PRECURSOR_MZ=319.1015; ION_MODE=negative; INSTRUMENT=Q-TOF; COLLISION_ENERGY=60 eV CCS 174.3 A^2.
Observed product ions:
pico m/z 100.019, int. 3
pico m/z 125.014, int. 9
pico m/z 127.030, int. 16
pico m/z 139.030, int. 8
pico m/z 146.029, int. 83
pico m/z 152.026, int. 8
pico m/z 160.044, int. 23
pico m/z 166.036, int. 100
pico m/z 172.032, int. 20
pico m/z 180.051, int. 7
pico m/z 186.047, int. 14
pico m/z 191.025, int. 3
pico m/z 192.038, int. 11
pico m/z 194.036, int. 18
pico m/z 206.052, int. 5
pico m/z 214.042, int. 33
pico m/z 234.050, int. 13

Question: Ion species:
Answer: [M-H]-
Question: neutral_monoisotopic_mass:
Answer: 320.1085
Question: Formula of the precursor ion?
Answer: C15H13F2N4O2-
Question: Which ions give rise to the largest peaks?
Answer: 214.042 C14H4N3-; 166.036 C8H4F2N2-; 146.029 C8H3FN2-
Question: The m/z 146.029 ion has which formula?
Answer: C8H3FN2-
Question: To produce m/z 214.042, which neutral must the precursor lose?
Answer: CH9F2NO2
Question: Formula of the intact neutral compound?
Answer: C15H14F2N4O2
Question: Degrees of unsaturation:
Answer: 10
Question: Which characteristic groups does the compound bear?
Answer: amide; benzene ring; pyrrolidine; imidazole
Question: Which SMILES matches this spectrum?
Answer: NC(=O)C12CC(CN1C(=O)c1ccc3[nH]c(C(F)F)nc3c1)C2
